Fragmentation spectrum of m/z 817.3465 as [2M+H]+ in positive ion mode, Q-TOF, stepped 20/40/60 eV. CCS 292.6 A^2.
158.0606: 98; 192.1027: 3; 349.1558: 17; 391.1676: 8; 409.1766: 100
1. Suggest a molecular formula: C23H24N2O5
2. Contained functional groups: carboxylic acid; amide; methoxy; benzene ring; indole
3. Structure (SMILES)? COc1cc2c(cc1OC)C(CC(=O)O)N(C(=O)c1cccc3c1ccn3C)CC2
